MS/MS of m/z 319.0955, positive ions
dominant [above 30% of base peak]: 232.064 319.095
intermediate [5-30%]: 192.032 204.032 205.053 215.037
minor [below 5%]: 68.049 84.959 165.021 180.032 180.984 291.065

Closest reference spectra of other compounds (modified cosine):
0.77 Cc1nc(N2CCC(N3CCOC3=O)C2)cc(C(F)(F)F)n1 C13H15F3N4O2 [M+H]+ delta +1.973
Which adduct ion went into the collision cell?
[M+H]+
Formulas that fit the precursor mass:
C15H15ClN4O2 (-0.4 ppm), C10H20FO8P (+0.8 ppm), C9H16F2N2O8 (+2.4 ppm), C8H15ClN10S (-2.6 ppm); 37 CHNOPSFCl formulas within 5 ppm
Determine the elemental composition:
C15H15ClN4O2
Annotation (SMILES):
O=C1OCCN1C1CCN(c2ncnc3ccc(Cl)cc23)C1
What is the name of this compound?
3-[1-(6-Chloroquinazolin-4-yl)pyrrolidin-3-yl]-1,3-oxazolidin-2-one
Instrument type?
Orbitrap ID-X
Energy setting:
merged NCE 20/60
